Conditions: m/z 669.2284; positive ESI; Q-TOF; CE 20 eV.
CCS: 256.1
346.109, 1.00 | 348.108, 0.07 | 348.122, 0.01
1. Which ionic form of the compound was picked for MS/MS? [2M+Na]+
2. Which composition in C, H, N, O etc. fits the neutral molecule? C16H21NO4S
